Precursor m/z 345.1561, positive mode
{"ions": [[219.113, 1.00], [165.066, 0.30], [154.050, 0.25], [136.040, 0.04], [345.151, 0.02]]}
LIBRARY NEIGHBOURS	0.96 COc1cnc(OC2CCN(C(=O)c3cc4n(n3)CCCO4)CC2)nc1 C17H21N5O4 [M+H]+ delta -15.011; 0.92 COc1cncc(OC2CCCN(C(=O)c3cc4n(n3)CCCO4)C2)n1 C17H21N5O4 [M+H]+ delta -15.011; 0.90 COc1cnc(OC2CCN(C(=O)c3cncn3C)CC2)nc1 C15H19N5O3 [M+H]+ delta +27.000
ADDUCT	[M+H]+
FORMULA	C17H20N4O4
FRAGMENTS	219.113 C12H15N2O2+; 165.066 C8H9N2O2+; 136.040 C7H6NO2+
SMILES	COc1nccnc1OC1CCCN(C(=O)c2cccn(C)c2=O)C1
INSTRUMENT	Orbitrap ID-X
COLLISION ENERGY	NCE 20%
